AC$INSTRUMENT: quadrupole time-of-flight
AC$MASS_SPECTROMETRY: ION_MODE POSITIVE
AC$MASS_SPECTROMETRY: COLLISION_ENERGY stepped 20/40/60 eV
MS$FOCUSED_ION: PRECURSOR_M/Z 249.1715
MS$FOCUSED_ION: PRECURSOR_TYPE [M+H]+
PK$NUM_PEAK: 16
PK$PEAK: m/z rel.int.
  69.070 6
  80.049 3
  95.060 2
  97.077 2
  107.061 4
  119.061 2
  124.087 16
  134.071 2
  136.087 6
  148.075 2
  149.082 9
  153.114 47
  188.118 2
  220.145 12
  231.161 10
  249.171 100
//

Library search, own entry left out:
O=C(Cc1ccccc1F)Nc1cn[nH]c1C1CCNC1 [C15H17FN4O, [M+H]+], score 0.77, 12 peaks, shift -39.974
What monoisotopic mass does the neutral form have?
248.1637
Which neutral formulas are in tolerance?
C13H20N4O (+2.1 ppm), C10H21FN4O2 (-2.5 ppm), C13H28S2 (+4.0 ppm), C11H25N2O2P (-4.6 ppm), C12H24O5 (+7.5 ppm); 6 CHNOPSFCl formulas within 10 ppm
Molecular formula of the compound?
C13H20N4O
Top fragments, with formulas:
231.161 C13H19N4+, 220.145 C12H18N3O+, 153.114 C7H13N4+, 149.082 C7H9N4+, 124.087 C6H10N3+
What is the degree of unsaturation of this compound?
6
Any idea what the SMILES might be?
C1CNCC1c1[nH]ncc1NC(=O)C1CC(C)C1
